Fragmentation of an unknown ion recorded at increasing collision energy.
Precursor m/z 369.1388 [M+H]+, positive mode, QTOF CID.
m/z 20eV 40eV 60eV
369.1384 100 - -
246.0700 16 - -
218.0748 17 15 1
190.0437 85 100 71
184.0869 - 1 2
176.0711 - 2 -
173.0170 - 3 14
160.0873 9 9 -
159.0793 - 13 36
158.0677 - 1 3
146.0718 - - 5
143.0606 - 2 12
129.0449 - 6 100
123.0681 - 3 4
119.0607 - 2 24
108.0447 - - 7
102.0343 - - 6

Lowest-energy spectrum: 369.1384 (C19H21N4O2S+) on top. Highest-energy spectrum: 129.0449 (C8H5N2+) on top.
fragments: 246.0700 C12H12N3OS+, 218.0748 C11H12N3S+, 190.0437 C9H8N3S+, 173.0170 C9H5N2S+, 143.0606 C9H7N2+, 129.0449 C8H5N2+
formula: C19H20N4O2S
smiles: COc1ccc(NC(=O)C(C)SCc2nc(N)c3ccccc3n2)cc1
